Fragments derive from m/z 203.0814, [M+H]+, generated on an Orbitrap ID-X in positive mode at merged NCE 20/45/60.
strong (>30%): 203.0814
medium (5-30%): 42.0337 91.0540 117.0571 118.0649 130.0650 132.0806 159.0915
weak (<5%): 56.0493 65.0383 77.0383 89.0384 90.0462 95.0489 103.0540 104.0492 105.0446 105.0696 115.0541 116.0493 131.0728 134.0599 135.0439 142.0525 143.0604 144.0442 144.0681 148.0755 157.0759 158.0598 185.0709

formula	C11H10N2O2
fragments	159.0915 C10H11N2+; 157.0759 C10H9N2+; 95.0489 C6H7O+
neutral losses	CO2 (carbon dioxide) to 159.0915; CH2O2 (formic acid (or H2O + CO)) to 157.0759
rdbe	8
groups	carboxylic acid, benzene ring, pyrazole
smiles	Cn1cc(-c2cccc(C(=O)O)c2)cn1
name	3-(1-methyl-1H-pyrazol-4-yl)benzoic acid
